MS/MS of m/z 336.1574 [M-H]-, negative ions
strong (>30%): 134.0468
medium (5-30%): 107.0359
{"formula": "C17H19N7O", "fragments": "134.0468 C5H4N5-", "rdbe": "12", "smiles": "CC(C(=O)Nc1cnc2c(c1)CCCC2)n1cnc2c(N)ncnc21", "name": "2-(6-amino-9H-purin-9-yl)-N-(5,6,7,8-tetrahydroquinolin-3-yl)propanamide", "instrument": "Bruker timsTOF Pro 2", "collision_energy": "60 eV", "ccs": "199.4"}
